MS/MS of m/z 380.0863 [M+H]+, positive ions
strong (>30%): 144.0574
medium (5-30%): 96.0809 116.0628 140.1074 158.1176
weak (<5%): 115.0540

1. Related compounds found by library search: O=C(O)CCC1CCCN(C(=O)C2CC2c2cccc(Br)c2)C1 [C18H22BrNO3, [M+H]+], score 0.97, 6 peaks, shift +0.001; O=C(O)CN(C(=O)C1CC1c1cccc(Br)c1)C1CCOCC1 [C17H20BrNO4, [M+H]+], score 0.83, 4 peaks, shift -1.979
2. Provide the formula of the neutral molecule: C18H22BrNO3
3. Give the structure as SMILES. O=C(O)CCC1CCCN(C(=O)C2CC2c2ccc(Br)cc2)C1
4. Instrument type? Bruker timsTOF Pro 2
5. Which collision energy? 40 eV
6. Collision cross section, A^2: 180.8
